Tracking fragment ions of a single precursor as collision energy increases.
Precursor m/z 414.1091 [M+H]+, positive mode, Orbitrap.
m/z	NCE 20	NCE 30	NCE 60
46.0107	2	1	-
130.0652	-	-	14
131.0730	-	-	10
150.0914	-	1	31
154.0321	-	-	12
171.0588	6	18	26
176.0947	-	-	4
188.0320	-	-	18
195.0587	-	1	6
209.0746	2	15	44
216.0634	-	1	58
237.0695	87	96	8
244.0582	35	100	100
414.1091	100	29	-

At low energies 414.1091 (C18H19F3N3O3S+) dominates the spectrum; 244.0582 (C11H9F3NO2+) does so at high energies.
1. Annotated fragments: 244.0582 C11H9F3NO2+, 237.0695 C11H13N2O2S+, 216.0634 C10H9F3NO+, 209.0746 C10H13N2OS+, 188.0320 C8H5F3NO+, 171.0588 C7H11N2OS+, 154.0321 C7H8NOS+, 150.0914 C9H12NO+
2. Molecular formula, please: C18H18F3N3O3S
3. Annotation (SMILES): c1c(C(C)C)nc2n(c1=O)C(CC(=O)Nc1ccc(OC(F)(F)F)cc1)CS2
